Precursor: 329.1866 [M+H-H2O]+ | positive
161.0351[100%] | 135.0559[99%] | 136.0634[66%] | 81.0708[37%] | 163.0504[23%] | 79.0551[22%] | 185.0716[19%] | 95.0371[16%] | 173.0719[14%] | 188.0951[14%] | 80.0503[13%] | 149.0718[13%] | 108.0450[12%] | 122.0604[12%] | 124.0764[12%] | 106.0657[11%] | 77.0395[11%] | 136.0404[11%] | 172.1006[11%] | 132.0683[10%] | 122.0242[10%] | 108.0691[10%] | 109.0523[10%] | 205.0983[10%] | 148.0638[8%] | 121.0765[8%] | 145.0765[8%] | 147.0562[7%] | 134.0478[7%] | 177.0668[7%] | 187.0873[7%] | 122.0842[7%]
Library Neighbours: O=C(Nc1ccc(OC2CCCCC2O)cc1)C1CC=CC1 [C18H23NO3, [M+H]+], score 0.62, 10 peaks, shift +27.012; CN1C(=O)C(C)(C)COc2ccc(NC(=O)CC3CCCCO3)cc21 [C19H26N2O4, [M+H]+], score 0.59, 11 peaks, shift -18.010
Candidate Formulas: C19H26N2O4 (+1.8 ppm), C9H24F2N8O4 (+3.0 ppm), C14H26F4N2O3 (+5.6 ppm); 38 CHNOPSFCl formulas within 10 ppm
Formula: C19H26N2O4
Fragments: 161.0351 C8H5N2O2+, 136.0634 C7H8N2O+, 135.0559 C7H7N2O+
Smiles: CN1C(=O)C(C)(C)COc2ccc(NC(=O)CC3(O)CCCC3)cc21
Instrument: Bruker timsTOF Pro 2
Collision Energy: 60 eV
Ccs: 186.8
